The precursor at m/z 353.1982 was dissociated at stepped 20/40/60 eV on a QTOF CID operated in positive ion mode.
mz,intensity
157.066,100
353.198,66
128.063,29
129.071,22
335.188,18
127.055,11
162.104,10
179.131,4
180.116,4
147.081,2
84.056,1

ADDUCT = [M+H]+
FORMULA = C20H24N4O2
FRAGMENTS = 157.066 C11H9O+, 129.071 C10H9+, 128.063 C10H8+
SMILES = Cn1cnnc1C1CC(O)C(CNC(=O)c2ccc3c(c2)CCC=C3)C1
